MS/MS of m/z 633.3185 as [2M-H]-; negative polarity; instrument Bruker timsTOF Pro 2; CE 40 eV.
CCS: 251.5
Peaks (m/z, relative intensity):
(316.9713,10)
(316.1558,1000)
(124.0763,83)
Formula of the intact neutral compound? C18H23NO4. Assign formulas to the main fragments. 316.1558 C18H22NO4-; 124.0763 C7H10NO-. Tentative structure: C1CC1C1CC1C(=O)NCC(Cc1ccccc1OC)C(=O)O.
